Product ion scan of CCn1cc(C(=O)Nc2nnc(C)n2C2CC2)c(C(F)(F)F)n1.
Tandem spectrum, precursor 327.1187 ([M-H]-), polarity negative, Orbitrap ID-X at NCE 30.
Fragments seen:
[41.9980, 36]
[123.0307, 191]
[135.0170, 223]
[135.0671, 20]
[163.0483, 1000]
[163.0625, 386]
[207.0381, 62]
[287.0875, 21]
[327.1188, 349]
